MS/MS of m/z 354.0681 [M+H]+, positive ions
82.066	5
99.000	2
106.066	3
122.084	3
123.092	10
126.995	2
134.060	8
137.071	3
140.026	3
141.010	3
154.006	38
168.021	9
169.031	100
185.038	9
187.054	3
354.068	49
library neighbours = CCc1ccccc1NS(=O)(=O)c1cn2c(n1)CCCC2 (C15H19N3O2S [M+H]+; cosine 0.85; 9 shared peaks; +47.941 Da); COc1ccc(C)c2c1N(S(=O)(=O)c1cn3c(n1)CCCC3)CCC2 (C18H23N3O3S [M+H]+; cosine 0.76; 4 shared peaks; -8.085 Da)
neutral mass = 353.0601
formula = C15H16ClN3O3S
fragments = 185.038 C7H9N2O2S+, 168.021 C8H7ClNO+, 154.006 C7H5ClNO+, 141.010 C7H6ClO+, 134.060 C8H8NO+, 123.092 C7H11N2+, 106.066 C7H8N+
rdbe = 9
groups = aniline nitrogen; sulfonamide; benzene ring; imidazole; aryl chloride
smiles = C1CCCc2nc(S(=O)(=O)N3CCOc4c(Cl)cccc43)cn21
instrument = Bruker timsTOF Pro 2
collision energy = stepped 20/40/60 eV
ccs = 172.2
